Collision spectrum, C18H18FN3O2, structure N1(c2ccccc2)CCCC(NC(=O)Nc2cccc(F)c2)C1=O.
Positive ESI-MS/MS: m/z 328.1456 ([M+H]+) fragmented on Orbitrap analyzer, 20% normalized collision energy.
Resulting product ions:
mz	rel_int
146.0962	9
173.1074	4
191.1179	100
214.0978	3
217.0975	29
